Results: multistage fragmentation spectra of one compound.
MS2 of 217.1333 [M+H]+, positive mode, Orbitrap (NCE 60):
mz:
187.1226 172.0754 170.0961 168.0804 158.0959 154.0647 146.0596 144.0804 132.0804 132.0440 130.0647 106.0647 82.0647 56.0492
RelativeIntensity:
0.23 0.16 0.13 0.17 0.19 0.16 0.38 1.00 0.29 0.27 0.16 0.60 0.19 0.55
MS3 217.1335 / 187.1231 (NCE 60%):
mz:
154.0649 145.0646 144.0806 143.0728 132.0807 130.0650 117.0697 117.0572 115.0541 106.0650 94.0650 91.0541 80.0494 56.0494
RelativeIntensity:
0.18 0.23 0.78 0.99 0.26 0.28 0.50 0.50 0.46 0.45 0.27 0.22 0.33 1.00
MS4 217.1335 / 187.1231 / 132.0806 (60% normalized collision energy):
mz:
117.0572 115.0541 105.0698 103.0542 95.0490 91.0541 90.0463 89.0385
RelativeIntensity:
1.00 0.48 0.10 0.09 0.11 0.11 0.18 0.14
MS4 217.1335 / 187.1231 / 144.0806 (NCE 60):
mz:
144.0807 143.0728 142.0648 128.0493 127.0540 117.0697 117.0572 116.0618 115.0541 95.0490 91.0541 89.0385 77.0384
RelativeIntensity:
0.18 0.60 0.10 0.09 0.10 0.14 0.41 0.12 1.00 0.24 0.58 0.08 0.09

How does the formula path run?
C13H17N2O+, minus CH2O gives C12H15N2+, minus C3H5N gives C9H10N+
C13H17N2O+, minus CH2O gives C12H15N2+, minus C2H5N gives C10H10N+
Formula	C13H16N2O
Smiles	O=C1Nc2ccccc2CC12CCNCC2
